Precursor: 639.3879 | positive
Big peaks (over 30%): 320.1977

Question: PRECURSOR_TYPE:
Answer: [2M+H]+
Question: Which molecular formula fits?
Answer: C17H25N3O3
Question: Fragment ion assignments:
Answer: 320.1977 C17H26N3O3+
Question: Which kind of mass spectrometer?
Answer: Bruker timsTOF Pro 2
Question: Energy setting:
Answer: 20 eV
Question: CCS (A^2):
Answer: 236.7
